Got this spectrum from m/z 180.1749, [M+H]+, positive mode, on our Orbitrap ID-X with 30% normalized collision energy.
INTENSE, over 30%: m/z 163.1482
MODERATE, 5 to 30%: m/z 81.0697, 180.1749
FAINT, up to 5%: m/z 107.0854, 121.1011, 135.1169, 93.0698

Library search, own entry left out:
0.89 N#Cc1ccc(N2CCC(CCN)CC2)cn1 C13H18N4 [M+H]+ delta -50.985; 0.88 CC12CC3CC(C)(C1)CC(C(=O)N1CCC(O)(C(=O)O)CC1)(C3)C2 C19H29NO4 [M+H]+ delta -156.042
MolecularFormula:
C12H21N
Which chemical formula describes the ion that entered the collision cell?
C12H22N+
Which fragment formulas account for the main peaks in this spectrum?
163.1482 C12H19+; 107.0854 C8H11+; 81.0697 C6H9+
Candidate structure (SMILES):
CC(N)C12CC3CC(CC(C3)C1)C2
Name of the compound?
rimantadine
